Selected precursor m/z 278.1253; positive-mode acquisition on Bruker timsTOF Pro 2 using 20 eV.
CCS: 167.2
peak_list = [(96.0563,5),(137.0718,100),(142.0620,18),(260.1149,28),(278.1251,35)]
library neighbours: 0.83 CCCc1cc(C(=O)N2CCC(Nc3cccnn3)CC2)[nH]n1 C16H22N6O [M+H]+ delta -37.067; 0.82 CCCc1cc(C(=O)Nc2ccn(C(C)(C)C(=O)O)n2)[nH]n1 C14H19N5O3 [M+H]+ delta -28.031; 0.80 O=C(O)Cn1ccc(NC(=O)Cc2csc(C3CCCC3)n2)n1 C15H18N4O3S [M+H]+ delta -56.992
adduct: [M+H]+
formula: C12H15N5O3
fragments: 260.1149 C12H14N5O2+; 142.0620 C5H8N3O2+; 137.0718 C7H9N2O+; 96.0563 C4H6N3+
neutral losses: H2O (water) to 260.1149
rdbe: 8
smiles: CC(C)c1cc(C(=O)Nc2ccn(CC(=O)O)n2)n[nH]1
